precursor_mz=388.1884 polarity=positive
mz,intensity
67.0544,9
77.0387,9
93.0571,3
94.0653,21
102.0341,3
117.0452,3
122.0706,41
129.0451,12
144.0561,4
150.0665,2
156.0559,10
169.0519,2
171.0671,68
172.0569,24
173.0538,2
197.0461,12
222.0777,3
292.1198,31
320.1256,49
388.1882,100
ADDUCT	[M+H]+
NEUTRAL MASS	387.1808
CANDIDATE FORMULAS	C16H32F2NO3PS (+0.7 ppm), C21H21N7O (+0.9 ppm), C15H28F3N3O3S (+2.0 ppm), C16H31ClFNO6 (-3.3 ppm), C18H25N7OS (-7.8 ppm); 77 CHNOPSFCl formulas within 10 ppm
FORMULA	C21H21N7O
FRAGMENTS	320.1256 C16H14N7O+, 171.0671 C9H7N4+, 122.0706 C6H8N3+
DIAGNOSTIC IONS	77.0387 = phenyl
SMILES	c1cc2nccnc2cc1-c1noc(C2CCc3nnn(C4CCCC4)c3C2)n1
INSTRUMENT	Bruker timsTOF Pro 2
COLLISION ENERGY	20/40/60 eV combined
CCS	195.8
